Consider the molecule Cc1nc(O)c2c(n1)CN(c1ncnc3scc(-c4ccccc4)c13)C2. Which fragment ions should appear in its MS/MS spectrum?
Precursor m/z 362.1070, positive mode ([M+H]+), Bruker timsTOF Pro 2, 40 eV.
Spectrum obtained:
345.082 ... 1.000 = C19H13N4OS+;
362.107 ... 0.964 = C19H16N5OS+;
276.059 ... 0.733;
293.086 ... 0.647;
238.045 ... 0.505 = C13H8N3S+;
152.083 ... 0.315 = C7H10N3O+;
107.061 ... 0.282 = C6H7N2+;
211.033 ... 0.267 = C12H7N2S+;
317.085 ... 0.234;
304.056 ... 0.224;
334.112 ... 0.218 = C18H16N5S+;
318.074 ... 0.216
Collision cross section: 184.1
